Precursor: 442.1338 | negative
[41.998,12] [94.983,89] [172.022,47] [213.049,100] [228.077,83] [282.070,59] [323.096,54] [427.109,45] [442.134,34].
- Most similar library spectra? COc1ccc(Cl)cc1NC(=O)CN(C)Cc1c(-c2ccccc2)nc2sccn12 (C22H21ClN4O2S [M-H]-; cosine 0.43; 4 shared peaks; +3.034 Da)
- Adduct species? [M-H]-
- Suggest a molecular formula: C24H21N5O2S
- Write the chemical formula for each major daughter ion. 427.109 C23H17N5O2S-; 228.077 C12H10N3O2-; 213.049 C12H9N2S-; 41.998 CNO-
- Which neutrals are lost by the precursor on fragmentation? CH3 (a methyl radical) to 427.109
- Informative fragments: 41.998 = cyanate
- Substructures: amide; benzene ring; thiophene; pyrazole
- Identify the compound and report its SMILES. Cc1nn(-c2ccccc2)c2sc(C(=O)Nc3c(C)n(C)n(-c4ccccc4)c3=O)cc12
- MS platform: Orbitrap ID-X
- Collision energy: NCE 20/30/60 merged
